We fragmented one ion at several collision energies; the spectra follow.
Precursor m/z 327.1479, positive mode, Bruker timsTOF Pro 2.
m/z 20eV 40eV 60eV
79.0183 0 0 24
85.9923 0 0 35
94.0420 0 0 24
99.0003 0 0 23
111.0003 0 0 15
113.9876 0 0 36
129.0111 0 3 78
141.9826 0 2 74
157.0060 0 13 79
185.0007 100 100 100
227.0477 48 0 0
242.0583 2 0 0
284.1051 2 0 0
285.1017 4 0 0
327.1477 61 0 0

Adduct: [M+H]+
Fragments: 227.0477 C11H12ClO3+; 185.0007 C8H6ClO3+; 157.0060 C7H6ClO2+; 129.0111 C6H6ClO+; 111.0003 C6H4Cl+; 79.0183 C5H3O+
Formula: C16H23ClN2O3
Smiles: c1(OC)cc(C(=O)N2CCCNCC2)cc(Cl)c1OC(C)C
